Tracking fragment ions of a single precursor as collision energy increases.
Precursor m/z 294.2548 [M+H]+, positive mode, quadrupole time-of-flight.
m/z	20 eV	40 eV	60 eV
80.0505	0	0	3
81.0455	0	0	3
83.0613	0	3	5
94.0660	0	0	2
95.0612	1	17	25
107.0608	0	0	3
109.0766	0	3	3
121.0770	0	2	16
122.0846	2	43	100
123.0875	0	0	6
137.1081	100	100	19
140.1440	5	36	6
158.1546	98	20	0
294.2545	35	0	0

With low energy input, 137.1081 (C8H13N2+) is the prominent product ion; with high energy input, 122.0846 (C7H10N2+) is.
- Major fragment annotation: 158.1546 C9H20NO+; 140.1440 C9H18N+; 137.1081 C8H13N2+; 122.0846 C7H10N2+; 121.0770 C7H9N2+
- Suggest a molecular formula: C17H31N3O
- Predicted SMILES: CC(C)(C)c1n[nH]cc1CN1CCC(C(C)(C)C)C(O)C1
